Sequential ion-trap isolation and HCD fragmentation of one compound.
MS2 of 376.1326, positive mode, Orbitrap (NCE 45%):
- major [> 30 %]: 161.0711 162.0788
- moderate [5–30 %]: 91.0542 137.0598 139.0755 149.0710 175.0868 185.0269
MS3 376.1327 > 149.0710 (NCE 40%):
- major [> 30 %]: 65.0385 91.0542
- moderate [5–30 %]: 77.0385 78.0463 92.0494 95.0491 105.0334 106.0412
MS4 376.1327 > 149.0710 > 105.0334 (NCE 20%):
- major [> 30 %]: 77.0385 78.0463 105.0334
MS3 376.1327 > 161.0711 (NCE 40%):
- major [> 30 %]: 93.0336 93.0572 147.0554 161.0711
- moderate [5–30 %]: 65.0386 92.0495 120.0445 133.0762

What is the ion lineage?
C18H22N3O4S+ -(C10H13NO3S)-> C8H9N2O+ -(CH4N2)-> C7H5O+
C18H22N3O4S+ -(C9H13NO3S)-> C9H9N2O+
Question: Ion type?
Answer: [M+H]+
Question: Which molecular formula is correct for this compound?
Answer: C18H21N3O4S
Question: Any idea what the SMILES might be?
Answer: COc1ccc(S(=O)(=O)NCCc2nc(-c3ccco3)cn2C)c(C)c1
